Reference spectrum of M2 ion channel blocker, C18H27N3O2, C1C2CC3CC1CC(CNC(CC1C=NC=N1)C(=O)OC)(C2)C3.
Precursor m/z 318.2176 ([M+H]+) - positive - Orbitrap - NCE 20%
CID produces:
strong (>30%): 318.2185 [C18H28N3O2+]
medium (5-30%): 258.1969 [C16H24N3+]
weak (<5%): 83.0601 [C4H7N2+] 149.1325 [C11H17+]
